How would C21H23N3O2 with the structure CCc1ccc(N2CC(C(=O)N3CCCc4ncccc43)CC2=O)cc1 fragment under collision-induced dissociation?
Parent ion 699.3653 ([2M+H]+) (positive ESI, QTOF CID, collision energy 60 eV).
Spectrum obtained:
119.073	47	C8H9N+
134.097	754	C9H12N+
135.093	269	C8H11N2+
189.103	999	C11H13N2O+
217.098	960	C12H13N2O2+
350.187	764	C21H24N3O2+
CCS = 265.7
